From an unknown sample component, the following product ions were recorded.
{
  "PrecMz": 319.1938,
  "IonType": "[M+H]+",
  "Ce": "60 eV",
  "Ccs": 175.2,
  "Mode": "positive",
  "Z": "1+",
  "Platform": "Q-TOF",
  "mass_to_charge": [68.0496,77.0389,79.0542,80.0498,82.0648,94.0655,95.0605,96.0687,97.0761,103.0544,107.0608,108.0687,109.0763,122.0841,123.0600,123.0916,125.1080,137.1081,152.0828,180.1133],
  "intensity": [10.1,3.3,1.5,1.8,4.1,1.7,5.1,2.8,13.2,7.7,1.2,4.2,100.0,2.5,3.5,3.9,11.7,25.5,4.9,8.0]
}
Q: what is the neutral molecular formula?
C17H23FN4O
SMILES:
CCn1nc(C)c(CNC(=O)NC(C)c2ccc(F)cc2)c1C
